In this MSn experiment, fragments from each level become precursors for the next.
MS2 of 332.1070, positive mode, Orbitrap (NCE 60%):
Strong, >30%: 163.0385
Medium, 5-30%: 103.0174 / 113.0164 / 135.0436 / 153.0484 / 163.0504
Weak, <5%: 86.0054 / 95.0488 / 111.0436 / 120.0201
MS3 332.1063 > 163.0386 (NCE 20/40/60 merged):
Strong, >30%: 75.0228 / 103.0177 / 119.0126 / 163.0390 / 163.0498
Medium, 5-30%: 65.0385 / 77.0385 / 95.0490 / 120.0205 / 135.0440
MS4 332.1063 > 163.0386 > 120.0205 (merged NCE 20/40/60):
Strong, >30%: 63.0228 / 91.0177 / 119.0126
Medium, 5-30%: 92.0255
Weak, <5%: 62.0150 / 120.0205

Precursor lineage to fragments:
C16H18N3O3S+ -(C7H11N3S)-> C9H7O3+ -(C2H3O)-> C7H4O2+
Q: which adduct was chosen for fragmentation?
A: [M+H]+
Q: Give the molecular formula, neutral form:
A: C16H17N3O3S
Q: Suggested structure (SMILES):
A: COC(=O)c1ccc(C(=O)NC2CCN(c3nccs3)C2)cc1
